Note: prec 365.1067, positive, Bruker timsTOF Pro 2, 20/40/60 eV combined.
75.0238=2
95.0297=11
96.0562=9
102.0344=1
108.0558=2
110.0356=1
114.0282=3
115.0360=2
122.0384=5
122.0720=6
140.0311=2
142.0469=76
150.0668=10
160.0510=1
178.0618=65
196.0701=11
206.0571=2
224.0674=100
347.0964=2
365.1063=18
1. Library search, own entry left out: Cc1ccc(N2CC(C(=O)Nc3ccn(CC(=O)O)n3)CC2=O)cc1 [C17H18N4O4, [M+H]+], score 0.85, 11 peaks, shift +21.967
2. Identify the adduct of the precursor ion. [M+H]+
3. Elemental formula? C16H14F2N4O4
4. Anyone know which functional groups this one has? carboxylic acid, amide, lactam, benzene ring, pyrazole, aryl fluoride
5. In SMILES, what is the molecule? O=C(O)Cn1ccc(NC(=O)C2CC(=O)N(c3ccc(F)cc3F)C2)n1
